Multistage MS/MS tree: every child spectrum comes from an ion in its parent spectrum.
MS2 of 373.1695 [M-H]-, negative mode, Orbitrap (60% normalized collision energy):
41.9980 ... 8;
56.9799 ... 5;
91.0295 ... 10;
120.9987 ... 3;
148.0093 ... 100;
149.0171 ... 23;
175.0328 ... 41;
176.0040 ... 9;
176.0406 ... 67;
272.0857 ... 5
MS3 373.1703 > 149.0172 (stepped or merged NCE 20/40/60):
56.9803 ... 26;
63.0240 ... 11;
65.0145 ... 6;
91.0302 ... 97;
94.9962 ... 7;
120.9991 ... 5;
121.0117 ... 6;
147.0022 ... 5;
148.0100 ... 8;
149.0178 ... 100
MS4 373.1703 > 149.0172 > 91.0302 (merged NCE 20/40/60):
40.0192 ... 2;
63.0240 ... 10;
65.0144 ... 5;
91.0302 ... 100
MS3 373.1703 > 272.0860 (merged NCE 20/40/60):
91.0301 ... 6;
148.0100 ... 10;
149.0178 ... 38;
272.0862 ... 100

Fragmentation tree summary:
C19H25N4O2S- -(C12H20N2O2)-> C7H5N2S- -(C2H2S)-> C5H3N2-
C19H25N4O2S- -(C5H11NO)-> C14H14N3OS-
Formula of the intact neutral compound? C19H26N4O2S
Inferred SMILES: CC(NC(=O)c1ccc(-c2ccn[nH]2)s1)C1(N2CCOCC2)CCCC1
